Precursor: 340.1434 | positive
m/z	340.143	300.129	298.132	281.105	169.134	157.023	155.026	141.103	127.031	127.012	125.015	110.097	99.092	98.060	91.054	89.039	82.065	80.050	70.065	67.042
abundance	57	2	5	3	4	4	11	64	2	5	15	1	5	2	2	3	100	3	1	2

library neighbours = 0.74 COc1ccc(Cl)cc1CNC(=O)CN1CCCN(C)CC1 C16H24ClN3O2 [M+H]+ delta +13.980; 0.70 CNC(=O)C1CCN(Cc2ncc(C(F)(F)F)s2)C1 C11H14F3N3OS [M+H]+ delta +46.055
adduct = [M+H]+
candidate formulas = C16H22ClN3O3 (+3.4 ppm), C14H21F4N3S (-9.2 ppm), C13H24Cl2FN5 (-9.3 ppm); 51 CHNOPSFCl formulas within 10 ppm
formula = C16H22ClN3O3
diagnostic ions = 125.015 = chlorobenzyl
smiles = COc1ccc(Cl)cc1CNC(=O)CN1CCC(NC(C)=O)C1
instrument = Bruker timsTOF Pro 2
collision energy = stepped 20/40/60 eV
ccs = 186.1
